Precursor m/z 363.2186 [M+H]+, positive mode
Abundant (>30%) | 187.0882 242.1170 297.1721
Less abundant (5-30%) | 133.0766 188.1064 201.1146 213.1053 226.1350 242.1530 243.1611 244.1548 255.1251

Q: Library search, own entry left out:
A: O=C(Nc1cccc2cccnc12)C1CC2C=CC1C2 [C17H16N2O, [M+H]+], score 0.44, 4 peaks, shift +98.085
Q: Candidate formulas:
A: C10H29F2N8O2P (-1.6 ppm), C22H26N4O (+1.8 ppm), C20H31N2O2P (-2.7 ppm), C22H34S2 (+3.1 ppm); 37 CHNOPSFCl formulas within 10 ppm
Q: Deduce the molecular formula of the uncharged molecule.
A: C22H26N4O
Q: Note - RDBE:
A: 12
Q: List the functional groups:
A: amide, benzene ring
Q: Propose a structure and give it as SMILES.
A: Cc1ccc(-c2nnc3n2CCCCC3)cc1NC(=O)C1CC2C=CC1C2
Q: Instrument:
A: Bruker timsTOF Pro 2
Q: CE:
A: 60 eV
Q: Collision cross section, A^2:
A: 195.0
